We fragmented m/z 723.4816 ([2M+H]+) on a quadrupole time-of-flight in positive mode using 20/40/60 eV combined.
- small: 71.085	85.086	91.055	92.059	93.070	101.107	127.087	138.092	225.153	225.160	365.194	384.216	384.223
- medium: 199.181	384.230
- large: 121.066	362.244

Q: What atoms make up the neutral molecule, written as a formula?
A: C20H31N3O3
Q: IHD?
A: 7
Q: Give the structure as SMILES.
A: C(=O)(C(CC)CC)N1CCC(NC(=O)NCc2ccccc2OC)CC1
Q: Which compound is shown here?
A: 3-[1-(2-ethylbutanoyl)piperidin-4-yl]-1-[(2-methoxyphenyl)methyl]urea
